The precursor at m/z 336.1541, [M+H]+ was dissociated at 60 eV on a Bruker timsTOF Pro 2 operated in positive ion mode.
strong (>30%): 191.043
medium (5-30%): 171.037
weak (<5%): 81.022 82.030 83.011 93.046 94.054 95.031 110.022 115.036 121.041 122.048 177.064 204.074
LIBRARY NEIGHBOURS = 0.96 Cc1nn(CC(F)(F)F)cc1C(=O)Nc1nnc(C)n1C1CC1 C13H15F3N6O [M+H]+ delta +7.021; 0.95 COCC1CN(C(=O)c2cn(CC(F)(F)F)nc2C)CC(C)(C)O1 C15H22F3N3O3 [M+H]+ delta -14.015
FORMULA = C14H20F3N3O3
FRAGMENTS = 191.043 C7H6F3N2O+; 122.048 C6H6N2O+
SMILES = COCC1CC(OC)CN1C(=O)c1cn(CC(F)(F)F)nc1C
